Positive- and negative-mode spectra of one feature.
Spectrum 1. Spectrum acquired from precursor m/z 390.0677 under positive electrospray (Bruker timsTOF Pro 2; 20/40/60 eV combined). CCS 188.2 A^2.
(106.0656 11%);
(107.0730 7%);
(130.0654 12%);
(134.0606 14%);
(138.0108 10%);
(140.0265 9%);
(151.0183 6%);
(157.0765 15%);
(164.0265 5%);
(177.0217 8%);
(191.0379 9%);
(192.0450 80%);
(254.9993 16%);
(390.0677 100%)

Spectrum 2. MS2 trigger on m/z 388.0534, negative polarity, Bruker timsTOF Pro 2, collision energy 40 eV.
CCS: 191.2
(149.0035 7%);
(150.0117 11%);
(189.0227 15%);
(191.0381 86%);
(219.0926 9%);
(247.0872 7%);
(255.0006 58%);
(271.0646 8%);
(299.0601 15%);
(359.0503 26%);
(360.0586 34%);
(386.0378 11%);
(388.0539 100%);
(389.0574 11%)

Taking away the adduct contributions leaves 389.0604 from 390.0677 as [M+H]+, 389.0607 from 388.0534 as [M-H]-.
1. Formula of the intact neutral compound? C18H16ClN3O3S
2. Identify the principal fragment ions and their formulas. from the [M+H]+ precursor, 254.9993 C10H8ClN2O2S+; 191.0379 C10H8ClN2+; 157.0765 C10H9N2+; 134.0606 C8H8NO+; 106.0656 C7H8N+
3. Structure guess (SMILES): Cc1c(S(=O)(=O)Nc2ccc3c(c2)COC3)cnn1-c1ccccc1Cl
